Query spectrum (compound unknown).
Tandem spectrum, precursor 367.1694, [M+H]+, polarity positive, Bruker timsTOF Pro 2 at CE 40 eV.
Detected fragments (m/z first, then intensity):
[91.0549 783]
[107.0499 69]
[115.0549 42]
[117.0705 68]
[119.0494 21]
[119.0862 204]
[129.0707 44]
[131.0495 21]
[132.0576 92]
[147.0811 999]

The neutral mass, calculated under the [M+H]+ assumption, is 367.1694 - 1.0073 = 366.1621 Da.
76 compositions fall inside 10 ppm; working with C18H26N2O4S (+2.2 ppm; RDBE 7).
Proposed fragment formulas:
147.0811 C10H11O+, loss of C8H16N2O3S
132.0576 C9H8O+, loss of C9H19N2O3S
119.0862 C9H11+, loss of C9H16N2O4S
107.0499 C7H7O+, loss of C11H20N2O3S
91.0549 C7H7+, loss of C11H20N2O4S
Explained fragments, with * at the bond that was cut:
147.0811 *C1(c2ccccc2OC)CC1
132.0576 *Oc1ccccc1C1(*)CC1
119.0862 *c1ccccc1C1(*)CC1
107.0499 *c1ccccc1OC
On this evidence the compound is N-[1-(ethanesulfonyl)piperidin-4-yl]-1-(2-methoxyphenyl)cyclopropane-1-carboxamide (C18H26N2O4S), SMILES CCS(=O)(=O)N1CCC(NC(=O)C2(c3ccccc3OC)CC2)CC1.
